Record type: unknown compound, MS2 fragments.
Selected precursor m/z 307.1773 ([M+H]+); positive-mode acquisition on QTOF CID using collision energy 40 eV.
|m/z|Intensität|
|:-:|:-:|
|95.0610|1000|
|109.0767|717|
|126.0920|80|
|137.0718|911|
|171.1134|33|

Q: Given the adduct [M+H]+, what is the neutral mass? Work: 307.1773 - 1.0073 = 306.1700 Da.
Mass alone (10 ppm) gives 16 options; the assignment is C15H22N4O3, error +2.7 ppm, RDBE 7.
Proposed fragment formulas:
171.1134 C8H15N2O2+, loss of C7H8N2O
137.0718 C7H9N2O+, loss of C8H14N2O2
126.0920 C7H12NO+, loss of C8H11N3O2
109.0767 C6H9N2+, loss of C9H14N2O3
95.0610 C5H7N2+, loss of C10H16N2O3
Q: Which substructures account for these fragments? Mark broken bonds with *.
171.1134 *N1CC2COCCC2(C(N)=O)C1
137.0718 *C(=O)CCc1ccn(C)n1
126.0920 *N1CC2COCCC2(*)C1
109.0767 *CCc1ccn(C)n1
Matched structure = (3aR,7aR)-2-[3-(1-methyl-1H-pyrazol-3-yl)propanoyl]-octahydropyrano[3,4-c]pyrrole-7a-carboxamide, C15H22N4O3, Cn1ccc(CCC(=O)N2CC3COCCC3(C(N)=O)C2)n1
